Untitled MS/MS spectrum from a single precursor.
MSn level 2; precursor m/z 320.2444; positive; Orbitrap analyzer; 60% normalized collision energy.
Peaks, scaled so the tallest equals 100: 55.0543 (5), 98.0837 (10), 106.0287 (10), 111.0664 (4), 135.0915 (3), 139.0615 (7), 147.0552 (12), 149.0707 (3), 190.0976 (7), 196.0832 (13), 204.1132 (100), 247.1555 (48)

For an [M+H]+ ion, the uncharged species has mass 320.2444 - 1.0073 = 319.2371 Da.
Within 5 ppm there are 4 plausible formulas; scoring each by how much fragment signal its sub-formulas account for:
C17H29N5O -0.3 ppm, 94%
C17H37NS2 +1.2 ppm, 24%
C14H30FN5O2 -3.9 ppm, 7%
C17H37NS2 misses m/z 204.1132; C17H29N5O gets it as C11H14N3O+.
Most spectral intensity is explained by C17H29N5O; it sits at -0.3 ppm with RDBE 6.
Annotated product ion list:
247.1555 C13H19N4O+, loss of diethylamine (C4H11N)
204.1132 C11H14N3O+, loss of C6H16N2
190.0976 C10H12N3O+, loss of C7H18N2
147.0552 C8H7N2O+, loss of C9H23N3
135.0915 C8H11N2+, loss of C9H19N3O
106.0287 C6H4NO+, loss of C11H26N4
98.0837 C5H10N2+, loss of C12H20N3O
55.0543 C4H7+, loss of C13H23N5O
Structural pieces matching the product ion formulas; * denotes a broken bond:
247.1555 *CCNC(=O)c1ccc(N2CCN(C)CC2)nc1
204.1132 *C(=O)c1ccc(N2CCN(C)CC2)nc1
147.0552 *CCNC(=O)c1ccc(*)nc1
106.0287 *C(=O)c1ccc(*)nc1
Formula C17H29N5O - structure C(C)N(CC)CCNC(=O)c1ccc(N2CCN(C)CC2)nc1.
Heads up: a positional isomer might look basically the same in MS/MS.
